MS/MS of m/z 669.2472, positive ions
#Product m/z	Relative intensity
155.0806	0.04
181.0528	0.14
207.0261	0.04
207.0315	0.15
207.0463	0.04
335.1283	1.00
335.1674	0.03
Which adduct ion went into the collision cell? [2M+H]+. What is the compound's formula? C16H19ClN4O2. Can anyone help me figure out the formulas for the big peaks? 207.0315 C10H8ClN2O+; 181.0528 C9H10ClN2+. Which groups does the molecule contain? amide; lactam; pyridine; imidazole; aryl chloride. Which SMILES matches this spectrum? CCc1nc2ccc(Cl)cn2c1C(=O)NCC1CCCC(=O)N1. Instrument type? Bruker timsTOF Pro 2. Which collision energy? stepped 20/40/60 eV. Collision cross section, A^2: 239.2.
